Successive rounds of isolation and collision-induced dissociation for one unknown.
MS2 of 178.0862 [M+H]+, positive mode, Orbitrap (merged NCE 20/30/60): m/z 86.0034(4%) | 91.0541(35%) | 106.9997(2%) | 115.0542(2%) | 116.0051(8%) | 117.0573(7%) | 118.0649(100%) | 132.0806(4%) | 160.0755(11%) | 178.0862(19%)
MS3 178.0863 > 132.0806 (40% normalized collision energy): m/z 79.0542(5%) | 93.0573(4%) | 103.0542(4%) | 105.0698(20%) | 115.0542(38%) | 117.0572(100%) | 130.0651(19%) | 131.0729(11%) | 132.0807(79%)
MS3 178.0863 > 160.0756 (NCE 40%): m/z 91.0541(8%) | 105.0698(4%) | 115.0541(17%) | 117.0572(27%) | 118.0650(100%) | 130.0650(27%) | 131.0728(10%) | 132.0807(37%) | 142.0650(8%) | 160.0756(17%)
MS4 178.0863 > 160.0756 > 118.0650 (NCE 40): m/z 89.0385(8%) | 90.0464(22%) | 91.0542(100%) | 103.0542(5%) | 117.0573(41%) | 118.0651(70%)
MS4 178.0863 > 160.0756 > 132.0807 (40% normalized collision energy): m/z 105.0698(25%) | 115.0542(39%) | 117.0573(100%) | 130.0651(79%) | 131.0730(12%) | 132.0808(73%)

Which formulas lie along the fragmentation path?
C10H12NO2+ -(CH2O2)-> C9H10N+
C10H12NO2+ -(H2O)-> C10H10NO+ -(C2H2O)-> C8H8N+
C10H12NO2+ -(H2O)-> C10H10NO+ -(CO)-> C9H10N+
FORMULA	C10H11NO2
SMILES	O=C(O)CC1CNc2ccccc21
